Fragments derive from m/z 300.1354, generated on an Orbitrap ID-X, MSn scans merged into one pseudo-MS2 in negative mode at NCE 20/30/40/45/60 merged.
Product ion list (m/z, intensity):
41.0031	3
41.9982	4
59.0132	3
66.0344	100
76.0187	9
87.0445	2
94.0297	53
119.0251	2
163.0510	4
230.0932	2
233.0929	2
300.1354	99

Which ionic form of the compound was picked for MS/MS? [M-H]-. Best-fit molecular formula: C16H19N3O3. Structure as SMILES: O=C(NCCn1cccc1)c1ccc(OC2CCOC2)nc1.
